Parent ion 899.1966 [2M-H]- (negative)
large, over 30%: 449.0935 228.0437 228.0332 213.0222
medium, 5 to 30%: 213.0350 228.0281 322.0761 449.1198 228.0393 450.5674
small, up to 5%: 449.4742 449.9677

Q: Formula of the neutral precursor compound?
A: C21H23ClN2O5S
Q: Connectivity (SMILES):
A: CCOC(=O)c1ccc(S(=O)(=O)N2CCC(C(=O)Nc3ccc(Cl)cc3)CC2)cc1
Q: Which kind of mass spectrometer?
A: Bruker timsTOF Pro 2
Q: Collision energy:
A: 60 eV
Q: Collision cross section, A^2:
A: 285.7
